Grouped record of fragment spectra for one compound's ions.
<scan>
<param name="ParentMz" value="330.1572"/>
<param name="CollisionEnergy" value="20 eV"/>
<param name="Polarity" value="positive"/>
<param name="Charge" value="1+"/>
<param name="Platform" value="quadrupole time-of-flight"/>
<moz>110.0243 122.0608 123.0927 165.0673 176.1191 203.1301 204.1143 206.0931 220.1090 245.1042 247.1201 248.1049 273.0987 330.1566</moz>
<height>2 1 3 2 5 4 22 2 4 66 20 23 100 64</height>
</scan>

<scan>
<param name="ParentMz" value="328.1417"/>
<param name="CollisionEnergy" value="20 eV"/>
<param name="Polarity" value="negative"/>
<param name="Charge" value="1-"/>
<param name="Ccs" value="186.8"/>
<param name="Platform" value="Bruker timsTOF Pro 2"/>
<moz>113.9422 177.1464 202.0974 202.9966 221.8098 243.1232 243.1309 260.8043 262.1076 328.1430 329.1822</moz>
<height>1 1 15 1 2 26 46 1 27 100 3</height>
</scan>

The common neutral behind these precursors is 329.1499 from 330.1572 as [M+H]+, 329.1490 from 328.1417 as [M-H]-.
FORMULA	C16H19N5O3
FRAGMENTS	from the [M-H]- precursor, 202.0974 C11H12N3O-
SMILES	Cc1cc(C(=O)NC2CC(=O)N(C3CC3)C2c2ccnn2C)on1
